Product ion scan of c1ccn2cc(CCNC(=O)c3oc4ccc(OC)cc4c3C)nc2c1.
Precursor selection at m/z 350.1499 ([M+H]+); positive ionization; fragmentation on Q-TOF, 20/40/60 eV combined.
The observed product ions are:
# tall (above 30% of base peak)
350.150 [C20H20N3O3+]	145.076 [C9H9N2+]	189.055 [C11H9O3+]
# medium (5-30%)
119.071	78.034	132.074	174.052	260.092	189.064	174.106	131.058	133.062	118.042
# short (below 5%)
188.081 [C10H10N3O+]	162.102 [C9H12N3+]	149.069	103.055 [C8H7+]
CCS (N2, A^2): 188.6
